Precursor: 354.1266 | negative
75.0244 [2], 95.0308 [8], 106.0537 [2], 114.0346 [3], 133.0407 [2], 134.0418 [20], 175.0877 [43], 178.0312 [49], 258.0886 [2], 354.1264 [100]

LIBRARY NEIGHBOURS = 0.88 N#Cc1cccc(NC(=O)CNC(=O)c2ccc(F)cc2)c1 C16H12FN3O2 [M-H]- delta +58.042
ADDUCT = [M-H]-
FORMULA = C19H18FN3O3
SMILES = O=C(CNC(=O)c1cccc(F)c1)Nc1ccc(N2CCCC2=O)cc1
INSTRUMENT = Bruker timsTOF Pro 2
COLLISION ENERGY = stepped 20/40/60 eV
CCS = 194.8
